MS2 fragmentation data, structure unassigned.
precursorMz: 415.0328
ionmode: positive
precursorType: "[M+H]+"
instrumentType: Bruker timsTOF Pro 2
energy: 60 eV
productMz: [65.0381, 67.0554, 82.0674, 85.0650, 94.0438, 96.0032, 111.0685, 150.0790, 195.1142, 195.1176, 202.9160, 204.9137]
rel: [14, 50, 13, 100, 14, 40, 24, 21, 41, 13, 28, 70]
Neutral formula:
C16H19BrN2O4S
Canonical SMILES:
CC(C)(c1noc(C2CCOCC2)n1)S(=O)(=O)c1ccc(Br)cc1
